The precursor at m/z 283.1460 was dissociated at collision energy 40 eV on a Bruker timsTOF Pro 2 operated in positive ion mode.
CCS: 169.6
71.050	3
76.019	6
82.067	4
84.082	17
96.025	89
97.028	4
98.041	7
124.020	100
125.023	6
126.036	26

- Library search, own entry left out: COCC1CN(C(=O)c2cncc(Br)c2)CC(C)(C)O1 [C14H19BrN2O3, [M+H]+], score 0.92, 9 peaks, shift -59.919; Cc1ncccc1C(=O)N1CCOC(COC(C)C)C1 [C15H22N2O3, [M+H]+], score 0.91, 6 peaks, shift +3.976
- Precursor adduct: [M+H]+
- Give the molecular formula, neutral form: C14H19FN2O3
- Deduced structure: COCC1CN(C(=O)c2cncc(F)c2)CC(C)(C)O1
